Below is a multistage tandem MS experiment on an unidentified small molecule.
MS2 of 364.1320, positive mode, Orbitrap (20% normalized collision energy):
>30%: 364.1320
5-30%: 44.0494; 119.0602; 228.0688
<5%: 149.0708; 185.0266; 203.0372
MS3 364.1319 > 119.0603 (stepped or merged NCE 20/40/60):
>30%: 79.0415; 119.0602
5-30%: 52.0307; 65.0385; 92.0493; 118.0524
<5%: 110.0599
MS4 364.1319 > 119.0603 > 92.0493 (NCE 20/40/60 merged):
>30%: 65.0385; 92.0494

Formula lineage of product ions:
C17H22N3O4S+ -(C10H15NO4S)-> C7H7N2+ -(CHN)-> C6H6N+
{"adduct": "[M+H]+", "formula": "C17H21N3O4S", "smiles": "COc1ccc(C)cc1S(=O)(=O)N(C)CC(=O)NCc1ccncc1"}
